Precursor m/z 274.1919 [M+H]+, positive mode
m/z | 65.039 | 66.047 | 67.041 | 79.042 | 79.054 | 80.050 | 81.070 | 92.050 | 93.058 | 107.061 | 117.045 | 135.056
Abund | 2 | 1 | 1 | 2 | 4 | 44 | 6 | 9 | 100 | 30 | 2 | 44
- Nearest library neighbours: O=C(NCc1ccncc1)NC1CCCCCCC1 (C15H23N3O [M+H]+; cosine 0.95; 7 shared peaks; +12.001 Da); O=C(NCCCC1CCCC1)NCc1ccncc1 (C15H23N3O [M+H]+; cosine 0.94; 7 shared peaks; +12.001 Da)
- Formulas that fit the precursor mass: C16H23N3O (+1.9 ppm), C14H28NO2P (-4.2 ppm), C15H28ClNO (-4.8 ppm); 6 CHNOPSFCl formulas within 10 ppm
- Elemental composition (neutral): C16H23N3O
- Contained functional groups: urea; pyridine
- What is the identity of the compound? 3-(2-cyclohexylcyclopropyl)-1-[(pyridin-4-yl)methyl]urea
- Give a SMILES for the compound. O=C(NCc1ccncc1)NC1CC1C1CCCCC1
- Instrument: Bruker timsTOF Pro 2
- Energy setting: 60 eV
- CCS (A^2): 178.2
